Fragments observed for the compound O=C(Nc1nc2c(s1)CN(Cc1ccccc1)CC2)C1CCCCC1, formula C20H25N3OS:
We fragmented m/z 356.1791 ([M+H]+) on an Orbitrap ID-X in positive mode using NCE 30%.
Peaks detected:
m/z: 237.1057; I: 100 / m/z: 127.0320; I: 65 / m/z: 120.0804; I: 40 / m/z: 91.0538; I: 18 / m/z: 83.0852; I: 4
m/z: 194.0743; I: 3 / m/z: 111.0803; I: 2 / m/z: 356.1787; I: 2
